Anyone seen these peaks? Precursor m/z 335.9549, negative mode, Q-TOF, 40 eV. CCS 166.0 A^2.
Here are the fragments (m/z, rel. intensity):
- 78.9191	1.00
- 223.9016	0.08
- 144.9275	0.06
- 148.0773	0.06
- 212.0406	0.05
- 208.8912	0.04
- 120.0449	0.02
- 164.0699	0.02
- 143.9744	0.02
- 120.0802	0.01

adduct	[M-H]-
neutral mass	336.9620
precursor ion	C10H11BrNO5S-
fragments	223.9016 C4H3BrNO3S-; 212.0406 C9H10NO3S-; 208.8912 C4H2BrO3S-; 144.9275 C4H2BrO-; 78.9191 Br-
diagnostic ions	78.9191 = bromide
formula	C10H12BrNO5S
rdbe	5
groups	carboxylic acid, sulfonamide, piperidine, furan, aryl bromide
smiles	o1c(Br)ccc1S(=O)(=O)N1CCC(C(=O)O)CC1
name	1-[(5-bromofuran-2-yl)sulfonyl]piperidine-4-carboxylic acid
